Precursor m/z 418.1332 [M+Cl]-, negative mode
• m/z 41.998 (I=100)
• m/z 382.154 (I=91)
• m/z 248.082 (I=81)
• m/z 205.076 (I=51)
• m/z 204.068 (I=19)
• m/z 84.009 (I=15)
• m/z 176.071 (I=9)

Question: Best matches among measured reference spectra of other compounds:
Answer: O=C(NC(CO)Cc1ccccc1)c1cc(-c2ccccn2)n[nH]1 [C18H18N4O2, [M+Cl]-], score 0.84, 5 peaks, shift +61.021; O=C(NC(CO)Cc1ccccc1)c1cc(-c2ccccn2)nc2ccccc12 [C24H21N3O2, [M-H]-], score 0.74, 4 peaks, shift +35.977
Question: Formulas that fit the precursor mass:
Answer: C17H26F4NO2P (+0.2 ppm), C24H21N3O2 (+1.1 ppm), C15H30ClN3O4S (-2.0 ppm); 41 CHNOPSFCl formulas within 5 ppm
Question: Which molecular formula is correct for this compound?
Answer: C24H21N3O2
Question: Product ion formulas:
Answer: 248.082 C15H10N3O-; 84.009 C3H2NO2-; 41.998 CNO-
Question: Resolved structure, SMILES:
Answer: O=C(NC(CO)Cc1ccccc1)c1cc(-c2ccncc2)nc2ccccc12
Question: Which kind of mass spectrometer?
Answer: Orbitrap ID-X, MSn scans merged into one pseudo-MS2
Question: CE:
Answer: NCE 15/20/40/60 merged
